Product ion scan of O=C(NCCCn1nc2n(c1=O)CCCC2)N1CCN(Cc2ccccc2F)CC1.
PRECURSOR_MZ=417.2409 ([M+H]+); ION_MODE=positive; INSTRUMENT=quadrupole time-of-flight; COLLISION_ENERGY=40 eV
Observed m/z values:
195.1298 = 100 <C11H16FN2+>
223.1194 = 40 <C10H15N4O2+>
180.1136 = 33 <C9H14N3O+>
109.0455 = 25 <C7H6F+>
152.0825 = 17
85.0768 = 5 <C4H9N2+>
CCS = 192.6
